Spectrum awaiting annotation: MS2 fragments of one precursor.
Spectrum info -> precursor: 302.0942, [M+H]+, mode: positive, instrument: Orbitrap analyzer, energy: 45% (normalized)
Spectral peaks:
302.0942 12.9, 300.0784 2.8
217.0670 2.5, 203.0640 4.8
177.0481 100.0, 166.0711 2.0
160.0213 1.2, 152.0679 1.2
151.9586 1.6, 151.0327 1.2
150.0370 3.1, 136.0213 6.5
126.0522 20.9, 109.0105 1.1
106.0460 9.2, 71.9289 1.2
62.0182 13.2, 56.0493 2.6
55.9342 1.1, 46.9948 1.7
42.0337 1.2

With [M+H]+ as the ion type, we get M = 302.0942 - 1.0073 = 301.0869.
20 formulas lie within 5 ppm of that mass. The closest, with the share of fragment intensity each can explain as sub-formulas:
C8H12FN9OS -0.1 ppm, 93%
C10H16ClN7S -2.4 ppm, 87%
C13H14F3N3S +2.9 ppm, 98%
C11H11N9S +3.7 ppm, 93%
C11H11N9S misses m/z 106.0460; C13H14F3N3S gets it as C4H6F2N+.
In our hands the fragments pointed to C13H14F3N3S: +2.9 ppm, RDBE 7.
Which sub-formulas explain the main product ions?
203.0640 C11H11N2S+, loss of C2H4F3N
177.0481 C9H9N2S+, loss of C4H6F3N
136.0213 C7H6NS+, loss of C6H9F3N2
126.0522 C4H7F3N+, loss of C9H8N2S
106.0460 C4H6F2N+, loss of C9H9FN2S
Bond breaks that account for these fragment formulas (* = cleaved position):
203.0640 *CCN(CC*)c1nsc2ccccc12
136.0213 *c1nsc2ccccc12
ID: c1(N2CCN(CC(F)(F)F)CC2)nsc2ccccc12  FORMULA: C13H14F3N3S
